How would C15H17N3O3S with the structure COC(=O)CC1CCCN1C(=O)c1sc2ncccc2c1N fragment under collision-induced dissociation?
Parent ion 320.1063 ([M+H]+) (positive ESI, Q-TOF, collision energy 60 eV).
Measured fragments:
70.065 | 0.06
78.034 | 0.08
105.045 | 1.00
122.007 | 0.20
134.006 | 0.10
147.002 | 0.17
149.017 | 0.89
177.013 | 0.18
